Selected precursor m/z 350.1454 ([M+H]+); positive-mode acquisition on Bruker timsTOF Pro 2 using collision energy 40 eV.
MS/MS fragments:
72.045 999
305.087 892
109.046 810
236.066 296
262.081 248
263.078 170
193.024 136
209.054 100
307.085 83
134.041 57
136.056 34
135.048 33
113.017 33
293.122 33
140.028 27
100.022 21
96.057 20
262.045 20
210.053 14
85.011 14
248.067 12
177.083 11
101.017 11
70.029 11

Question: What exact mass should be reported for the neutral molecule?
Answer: 349.1373
Question: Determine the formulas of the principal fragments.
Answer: 305.087 C14H14FN4OS+, 262.081 C13H13FN3S+, 236.066 C11H11FN3S+, 109.046 C7H6F+, 72.045 C3H6NO+
Question: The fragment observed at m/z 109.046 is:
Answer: C7H6F+
Question: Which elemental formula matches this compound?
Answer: C16H20FN5OS
Question: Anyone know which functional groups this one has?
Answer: aniline nitrogen; urea; benzene ring; piperazine; aryl fluoride
Question: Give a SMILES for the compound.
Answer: CN(C)C(=O)N1CCN(c2nnc(Cc3ccc(F)cc3)s2)CC1
Question: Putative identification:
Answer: 4-{5-[(4-fluorophenyl)methyl]-1,3,4-thiadiazol-2-yl}-N,N-dimethylpiperazine-1-carboxamide
